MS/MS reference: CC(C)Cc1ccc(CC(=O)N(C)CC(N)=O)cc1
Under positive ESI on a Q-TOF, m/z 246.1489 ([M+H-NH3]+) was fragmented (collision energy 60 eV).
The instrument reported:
(77.039, 42);(79.054, 29);(91.055, 29);(103.055, 28);(104.064, 2);(105.070, 100)
Collision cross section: 163.0
